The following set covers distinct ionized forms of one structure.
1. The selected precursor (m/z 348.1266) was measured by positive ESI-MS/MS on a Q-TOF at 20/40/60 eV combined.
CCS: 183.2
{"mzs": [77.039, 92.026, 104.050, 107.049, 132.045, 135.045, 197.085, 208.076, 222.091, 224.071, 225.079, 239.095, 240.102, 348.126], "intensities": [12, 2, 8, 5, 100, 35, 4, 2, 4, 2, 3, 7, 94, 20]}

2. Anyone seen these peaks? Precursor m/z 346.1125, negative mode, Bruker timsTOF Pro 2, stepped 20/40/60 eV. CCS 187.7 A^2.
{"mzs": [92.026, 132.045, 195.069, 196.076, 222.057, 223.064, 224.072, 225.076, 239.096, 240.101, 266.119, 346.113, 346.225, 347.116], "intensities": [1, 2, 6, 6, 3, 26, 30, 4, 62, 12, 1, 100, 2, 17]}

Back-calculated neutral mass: 347.1193 from 348.1266 as [M+H]+, 347.1198 from 346.1125 as [M-H]-.
{"formula": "C18H21NO4S", "fragments": "from the [M+H]+ precursor, 240.102 C15H14NO2+, 135.045 C8H7O2+, 132.045 C8H6NO+, 104.050 C7H6N+, 77.039 C6H5+", "smiles": "COc1ccc(C(=O)Nc2cccc(CS(=O)(=O)C(C)C)c2)cc1"}
